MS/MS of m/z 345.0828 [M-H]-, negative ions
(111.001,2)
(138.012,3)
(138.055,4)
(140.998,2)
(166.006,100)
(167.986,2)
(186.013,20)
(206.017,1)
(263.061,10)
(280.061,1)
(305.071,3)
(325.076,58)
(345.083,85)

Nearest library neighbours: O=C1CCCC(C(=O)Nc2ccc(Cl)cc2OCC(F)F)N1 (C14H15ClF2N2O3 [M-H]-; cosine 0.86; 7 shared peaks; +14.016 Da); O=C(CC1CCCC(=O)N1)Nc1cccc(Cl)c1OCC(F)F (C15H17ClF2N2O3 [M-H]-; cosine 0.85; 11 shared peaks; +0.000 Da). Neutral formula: C15H17ClF2N2O3. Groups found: amide, lactam, benzene ring, aryl chloride. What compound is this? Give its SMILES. C1(=O)CCCC(CC(=O)Nc2ccc(Cl)cc2OCC(F)F)N1. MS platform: Bruker timsTOF Pro 2. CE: 20 eV. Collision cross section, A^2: 177.7.
